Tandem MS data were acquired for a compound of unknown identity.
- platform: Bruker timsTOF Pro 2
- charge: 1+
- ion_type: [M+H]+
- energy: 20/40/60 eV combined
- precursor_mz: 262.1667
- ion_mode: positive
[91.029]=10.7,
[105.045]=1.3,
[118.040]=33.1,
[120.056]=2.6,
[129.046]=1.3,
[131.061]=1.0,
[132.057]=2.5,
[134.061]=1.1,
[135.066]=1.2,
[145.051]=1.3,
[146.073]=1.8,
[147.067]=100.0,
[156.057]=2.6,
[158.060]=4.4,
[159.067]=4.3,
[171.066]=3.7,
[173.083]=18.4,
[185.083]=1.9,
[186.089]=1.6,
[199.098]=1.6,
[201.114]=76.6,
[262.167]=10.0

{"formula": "C13H19N5O", "smiles": "c1(C#N)ccc(N2CCC(NCCO)CC2)nc1N", "name": "2-amino-6-{4-[(2-hydroxyethyl)amino]piperidin-1-yl}pyridine-3-carbonitrile"}
